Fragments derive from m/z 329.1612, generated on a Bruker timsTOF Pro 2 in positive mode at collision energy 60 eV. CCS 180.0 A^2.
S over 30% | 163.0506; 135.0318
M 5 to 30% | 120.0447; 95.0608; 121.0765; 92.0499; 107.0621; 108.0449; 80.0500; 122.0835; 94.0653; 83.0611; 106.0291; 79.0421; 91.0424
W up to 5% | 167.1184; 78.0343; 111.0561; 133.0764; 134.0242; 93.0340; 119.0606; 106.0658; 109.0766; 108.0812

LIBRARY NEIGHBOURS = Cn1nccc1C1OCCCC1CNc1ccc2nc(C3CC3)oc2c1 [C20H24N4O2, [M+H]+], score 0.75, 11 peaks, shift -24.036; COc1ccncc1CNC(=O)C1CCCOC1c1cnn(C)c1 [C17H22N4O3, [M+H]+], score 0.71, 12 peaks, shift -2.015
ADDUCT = [M+H]+
CANDIDATE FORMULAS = C17H20N4O3 (+1.2 ppm), C13H28O7S (-5.0 ppm), C12H20F4N4O2 (+5.1 ppm), C11H22F2N4O5 (-5.8 ppm), C15H19F3N4O (+8.6 ppm); 46 CHNOPSFCl formulas within 10 ppm
FORMULA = C17H20N4O3
FRAGMENTS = 163.0506 C8H7N2O2+, 120.0447 C7H6NO+, 95.0608 C5H7N2+
SMILES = Cn1nccc1C1OCCCC1CNc1ccc2oc(=O)[nH]c2c1
